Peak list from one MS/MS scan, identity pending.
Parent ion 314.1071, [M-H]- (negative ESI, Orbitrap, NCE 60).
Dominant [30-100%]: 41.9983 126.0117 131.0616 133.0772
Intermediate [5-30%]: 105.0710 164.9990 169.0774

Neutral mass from [M-H]-: 314.1071 + 1.0073 = 315.1144 Da.
Mass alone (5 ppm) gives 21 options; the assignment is C17H18ClN3O, error +1.7 ppm, RDBE 10.
Can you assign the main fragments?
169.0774 C11H9N2-, loss of C6H8ClNO
133.0772 C8H9N2-, loss of C9H8ClNO
131.0616 C8H7N2-, loss of C9H10ClNO
126.0117 C6H5ClN-, loss of C11H12N2O
41.9983 CNO-, loss of C16H17ClN2; cyanate
Best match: CC(=NNC(=O)C(C)Nc1cccc(Cl)c1)c1ccccc1 [C17H18ClN3O]
